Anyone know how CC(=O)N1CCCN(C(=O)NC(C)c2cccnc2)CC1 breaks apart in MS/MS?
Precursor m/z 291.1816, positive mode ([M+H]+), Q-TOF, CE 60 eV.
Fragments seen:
77.0391: 15% C6H5+, 78.0342: 19% C5H4N+, 79.0428: 15% C5H5N+, 80.0503: 5% C5H6N+, 84.0814: 11% C5H10N+, 99.0558: 5% C4H7N2O+, 100.0760: 5% C5H10NO+, 101.1077: 16% C5H13N2+, 106.0658: 100% C7H8N+, 127.0875: 16% C6H11N2O+, 134.0485: 7% C7H6N2O+, 149.0719: 16% C8H9N2O+
